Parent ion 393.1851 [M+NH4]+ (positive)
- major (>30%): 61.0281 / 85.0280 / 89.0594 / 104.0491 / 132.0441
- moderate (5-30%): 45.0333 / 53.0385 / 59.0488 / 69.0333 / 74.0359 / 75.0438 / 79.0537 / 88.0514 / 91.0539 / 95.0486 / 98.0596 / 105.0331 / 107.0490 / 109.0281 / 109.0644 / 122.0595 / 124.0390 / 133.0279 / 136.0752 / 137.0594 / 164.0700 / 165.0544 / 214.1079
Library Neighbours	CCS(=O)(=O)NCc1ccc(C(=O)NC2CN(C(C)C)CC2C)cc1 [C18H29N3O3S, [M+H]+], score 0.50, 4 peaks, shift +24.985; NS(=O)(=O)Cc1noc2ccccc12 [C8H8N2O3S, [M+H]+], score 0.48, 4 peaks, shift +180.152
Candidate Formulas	C9H21F3N9O2P (+1.3 ppm), C13H20ClF2N9 (+3.9 ppm), C16H25NO9 (-4.4 ppm), C12H30ClN5O2S2 (-4.5 ppm); 41 CHNOPSFCl formulas within 5 ppm
Formula	C16H25NO9
Groups	alcohol; methoxy; nitrile; glycoside
Name	Simmondsin
Smiles	COC1CC(OC2OC(CO)C(O)C(O)C2O)C(=CC#N)C(O)C1OC
Main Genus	Simmondsia
Instrument	Orbitrap ID-X
Collision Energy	NCE 60%
